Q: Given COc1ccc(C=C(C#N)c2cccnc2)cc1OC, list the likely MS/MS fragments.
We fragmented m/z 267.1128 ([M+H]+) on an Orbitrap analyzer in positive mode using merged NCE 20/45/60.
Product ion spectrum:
267.1130:100.0%  251.0819:43.4%  235.0871:5.5%  224.0711:6.1%  223.0870:20.5%  221.0715:4.3%  205.0764:10.5%  193.0763:6.9%
